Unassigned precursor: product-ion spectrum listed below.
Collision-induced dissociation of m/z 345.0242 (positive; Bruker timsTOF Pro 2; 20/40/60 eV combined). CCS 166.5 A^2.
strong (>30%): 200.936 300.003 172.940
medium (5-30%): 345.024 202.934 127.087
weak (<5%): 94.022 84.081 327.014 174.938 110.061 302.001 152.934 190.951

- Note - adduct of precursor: [M+H]+
- Mass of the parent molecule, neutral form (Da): 344.0172
- Precursor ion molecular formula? C13H15BrFN2O3+
- Fragmentation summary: 300.003 C12H12BrFNO2+; 200.936 C7H3BrFO+; 172.940 C6H3BrF+; 127.087 C6H11N2O+; 94.022 C6H3F+
- m/z 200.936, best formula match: C7H3BrFO+
- What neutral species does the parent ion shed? CH3NO (formamide (or NH3 + CO)) to 300.003
- What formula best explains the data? C13H14BrFN2O3
- Total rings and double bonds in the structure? 7
- Structure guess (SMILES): NC(=O)C1(O)CCCN(C(=O)c2ccc(Br)c(F)c2)C1
